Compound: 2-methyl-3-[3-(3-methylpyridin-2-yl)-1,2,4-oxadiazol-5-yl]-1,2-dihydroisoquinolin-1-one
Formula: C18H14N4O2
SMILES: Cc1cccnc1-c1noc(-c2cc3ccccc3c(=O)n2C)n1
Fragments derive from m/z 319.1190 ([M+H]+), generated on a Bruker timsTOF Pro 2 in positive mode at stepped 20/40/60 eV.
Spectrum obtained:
Mass = 89.039 103.055 131.050 158.061 186.056 276.114 319.120
INTENSITY = 40 7 21 66 18 14 100
